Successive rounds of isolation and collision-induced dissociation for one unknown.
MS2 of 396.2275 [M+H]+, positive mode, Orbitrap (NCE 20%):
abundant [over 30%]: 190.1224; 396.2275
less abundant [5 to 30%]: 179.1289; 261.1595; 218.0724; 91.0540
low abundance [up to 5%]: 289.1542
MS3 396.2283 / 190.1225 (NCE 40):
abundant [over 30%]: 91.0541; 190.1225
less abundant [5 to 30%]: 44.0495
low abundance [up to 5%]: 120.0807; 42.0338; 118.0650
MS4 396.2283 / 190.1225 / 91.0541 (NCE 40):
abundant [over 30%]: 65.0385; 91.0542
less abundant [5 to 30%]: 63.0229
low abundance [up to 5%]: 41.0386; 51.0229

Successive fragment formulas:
C23H30N3O3+, minus C11H14N2O2 gives C12H16NO+, minus C5H9NO gives C7H7+
Formula: C23H29N3O3
Smiles: CC(NC(=O)C(c1ccccc1)N1CCC(O)CC1)C(=O)NCc1ccccc1
